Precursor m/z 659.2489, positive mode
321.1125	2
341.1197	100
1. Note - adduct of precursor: [2M+Na]+
2. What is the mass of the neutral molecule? 318.1292
3. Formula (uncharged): C16H16F2N4O
4. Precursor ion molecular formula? C32H32F4N8NaO2+
5. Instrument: Bruker timsTOF Pro 2
6. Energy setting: 60 eV
7. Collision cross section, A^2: 259.2
